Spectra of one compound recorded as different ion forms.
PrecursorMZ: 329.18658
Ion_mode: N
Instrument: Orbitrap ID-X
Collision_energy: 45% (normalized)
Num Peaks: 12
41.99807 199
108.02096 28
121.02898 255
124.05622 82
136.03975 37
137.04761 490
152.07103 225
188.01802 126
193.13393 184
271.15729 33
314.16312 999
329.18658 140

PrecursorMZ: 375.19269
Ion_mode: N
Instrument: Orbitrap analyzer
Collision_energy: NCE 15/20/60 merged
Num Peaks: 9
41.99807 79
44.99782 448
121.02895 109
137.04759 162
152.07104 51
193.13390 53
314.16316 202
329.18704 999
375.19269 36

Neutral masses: 330.1939 from 329.18658 as [M-H]-; 330.1945 from 375.19269 as [M+HCOO]-.
Formula: C19H26N2O3
Fragments: from the [M+HCOO]- precursor, 329.18704 C19H25N2O3-, 314.16316 C18H22N2O3-, 137.04759 C7H7NO2-, 121.02895 C7H5O2-, 41.99807 CNO-
Smiles: COc1ccc(CNC(=O)NC23CC4CC(CC(C4)C2)C3)cc1O
